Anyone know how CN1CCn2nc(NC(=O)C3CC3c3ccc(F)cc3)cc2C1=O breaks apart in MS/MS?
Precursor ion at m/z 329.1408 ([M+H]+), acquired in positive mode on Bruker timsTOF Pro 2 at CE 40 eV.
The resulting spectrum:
109.0450: 125 [C7H6F+], 110.0716: 513 [C5H8N3+], 115.0545: 220 [C9H7+], 133.0447: 160 [C9H6F+], 135.0609: 917 [C9H8F+], 136.0509: 176 [C6H6N3O+], 145.0450: 567 [C10H6F+], 163.0555: 325 [C10H8FO+]
165.0775: 218 [C7H9N4O+], 167.0930: 1000 [C7H11N4O+], 254.1089: 136 [C15H13FN3+], 311.1294: 132 [C17H16FN4O+]
Ion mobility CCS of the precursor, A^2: 185.9
